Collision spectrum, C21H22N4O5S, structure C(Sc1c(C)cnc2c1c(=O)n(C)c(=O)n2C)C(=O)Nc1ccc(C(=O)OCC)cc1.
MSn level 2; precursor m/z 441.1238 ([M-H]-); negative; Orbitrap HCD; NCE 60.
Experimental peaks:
|Ion m/z|relative abundance|ion|
|---:|---:|---:|
|236.050|100.0|C10H10N3O2S-|
|179.028|33.5||
|193.044|17.8||
|181.033|9.1||
|149.006|7.5|C8H5OS-|
|164.072|6.0|C9H10NO2-|
|122.019|5.8||
|135.032|5.7||
